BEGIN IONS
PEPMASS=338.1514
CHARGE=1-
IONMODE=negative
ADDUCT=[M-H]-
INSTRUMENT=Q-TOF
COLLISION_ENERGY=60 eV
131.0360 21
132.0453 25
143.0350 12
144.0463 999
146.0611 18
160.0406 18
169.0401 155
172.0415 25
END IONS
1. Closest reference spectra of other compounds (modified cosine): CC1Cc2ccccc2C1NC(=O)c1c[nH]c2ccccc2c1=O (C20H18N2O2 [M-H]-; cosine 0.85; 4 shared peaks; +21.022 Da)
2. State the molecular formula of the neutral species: C19H21N3O3
3. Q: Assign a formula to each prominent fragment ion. 169.0401 C10H5N2O-, 144.0463 C9H6NO-
4. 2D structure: CCOc1cccc2[nH]cc(CC(=O)NCc3ccncc3OC)c12
